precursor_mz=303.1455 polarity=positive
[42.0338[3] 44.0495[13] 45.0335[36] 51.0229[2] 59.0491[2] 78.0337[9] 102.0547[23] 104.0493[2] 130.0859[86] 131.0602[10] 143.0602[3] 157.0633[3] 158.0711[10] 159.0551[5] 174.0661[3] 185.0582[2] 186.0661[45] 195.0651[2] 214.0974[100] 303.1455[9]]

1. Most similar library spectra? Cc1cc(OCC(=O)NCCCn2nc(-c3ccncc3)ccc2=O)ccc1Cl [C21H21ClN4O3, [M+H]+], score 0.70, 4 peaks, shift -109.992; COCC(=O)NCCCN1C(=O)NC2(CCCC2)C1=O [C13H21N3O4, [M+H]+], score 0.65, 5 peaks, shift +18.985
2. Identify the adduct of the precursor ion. [M+H]+
3. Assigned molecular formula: C15H18N4O3
4. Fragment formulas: 214.0974 C12H12N3O+; 186.0661 C10H8N3O+; 130.0859 C6H12NO2+; 102.0547 C4H8NO2+; 45.0335 C2H5O+
5. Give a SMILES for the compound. COCC(=O)NCCCn1nc(-c2cccnc2)ccc1=O
6. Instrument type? Orbitrap ID-X, MSn scans merged into one pseudo-MS2
7. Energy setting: NCE 20/30/40/60 merged
